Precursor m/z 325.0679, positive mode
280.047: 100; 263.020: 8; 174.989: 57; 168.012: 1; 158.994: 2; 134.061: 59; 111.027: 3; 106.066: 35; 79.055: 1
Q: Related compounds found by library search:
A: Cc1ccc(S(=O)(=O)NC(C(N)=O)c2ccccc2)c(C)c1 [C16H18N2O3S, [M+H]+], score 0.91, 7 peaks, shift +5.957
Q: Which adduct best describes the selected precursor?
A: [M+H]+
Q: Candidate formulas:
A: C14H16N2O3S2 (+1.2 ppm), C11H12ClF3N4O2 (+1.7 ppm), C11H9FN6O5 (-3.8 ppm); 94 CHNOPSFCl formulas within 10 ppm
Q: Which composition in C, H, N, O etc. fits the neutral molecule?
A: C14H16N2O3S2
Q: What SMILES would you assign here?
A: Cc1cc(S(=O)(=O)NC(C(N)=O)c2ccccc2)c(C)s1
Q: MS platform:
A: Bruker timsTOF Pro 2
Q: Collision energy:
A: 20 eV
Q: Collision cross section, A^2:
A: 170.9
